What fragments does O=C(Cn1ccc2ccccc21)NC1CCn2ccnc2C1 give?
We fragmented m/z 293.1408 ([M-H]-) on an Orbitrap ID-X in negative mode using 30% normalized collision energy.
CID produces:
293.141   1000 <C17H17N4O-> | 41.998   583 <CNO-> | 81.045   467 <C4H5N2-> | 173.072   297 <C10H9N2O-> | 162.067   213 <C8H8N3O-> | 130.066   91 <C9H8N-> | 116.050   57 <C8H6N->
